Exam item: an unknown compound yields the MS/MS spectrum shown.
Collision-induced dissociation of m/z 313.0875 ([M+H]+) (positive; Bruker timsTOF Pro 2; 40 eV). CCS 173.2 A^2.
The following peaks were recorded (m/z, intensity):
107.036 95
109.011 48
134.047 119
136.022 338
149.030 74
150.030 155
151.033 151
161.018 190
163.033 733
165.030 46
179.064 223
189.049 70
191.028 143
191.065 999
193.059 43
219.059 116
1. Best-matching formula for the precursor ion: C14H13N6OS+
2. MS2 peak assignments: 191.065 C10H11N2S+, 191.028 C9H7N2OS+, 179.064 C9H11N2S+, 163.033 C8H7N2S+, 161.018 C8H5N2S+, 151.033 C7H7N2S+, 136.022 C7H6NS+, 134.047 C5H4N5+
3. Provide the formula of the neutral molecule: C14H12N6OS
4. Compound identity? N-(1,3-benzothiazol-2-yl)-2-(3-cyano-1H-1,2,4-triazol-1-yl)-N-ethylacetamide
5. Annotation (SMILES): n1cn(CC(=O)N(CC)c2nc3ccccc3s2)nc1C#N
